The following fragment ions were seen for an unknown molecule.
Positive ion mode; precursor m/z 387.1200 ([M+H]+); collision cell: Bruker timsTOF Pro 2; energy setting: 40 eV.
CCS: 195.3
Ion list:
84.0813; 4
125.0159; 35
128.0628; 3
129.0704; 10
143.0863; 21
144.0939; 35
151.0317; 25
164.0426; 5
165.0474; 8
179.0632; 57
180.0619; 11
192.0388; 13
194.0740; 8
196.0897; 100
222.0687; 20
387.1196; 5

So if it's [M+H]+, the molecule itself is 387.1200 - 1.0073 = 386.1127 Da.
We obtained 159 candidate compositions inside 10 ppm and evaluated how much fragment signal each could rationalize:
C19H22Cl2F2N2 -0.2 ppm, 100%
C12H15F5N6O3 +0.4 ppm, 100%
C17H18ClF3N4O +1.6 ppm, 100%
Fragments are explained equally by C17H18ClF3N4O and C19H22Cl2F2N2; identified formula C17H18ClF3N4O (+1.6 ppm, RDBE 9).
Explaining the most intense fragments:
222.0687 C12H13ClNO+, loss of C5H6F3N3
164.0426 C5H5F3N3+, loss of C12H14ClNO
129.0704 C10H9+, loss of C7H10ClF3N4O
84.0813 C5H10N+, loss of C12H9ClF3N3O; tetrahydropyridinium (piperidine type)
Pieces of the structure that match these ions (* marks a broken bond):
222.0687 *C(=O)N1CCC(c2cccc(Cl)c2)CC1
164.0426 *Nc1cnn(CC(F)(F)F)c1
84.0813 *C1CCN(*)CC1
Structure: O=C(Nc1cnn(CC(F)(F)F)c1)N1CCC(c2cccc(Cl)c2)CC1 (C17H18ClF3N4O).
